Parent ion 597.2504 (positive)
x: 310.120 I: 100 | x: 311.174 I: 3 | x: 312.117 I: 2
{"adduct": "[2M+Na]+", "neutral_mass": "287.1304", "formula": "C12H21N3O3S", "instrument": "Bruker timsTOF Pro 2", "collision_energy": "20 eV", "ccs": "292.3"}
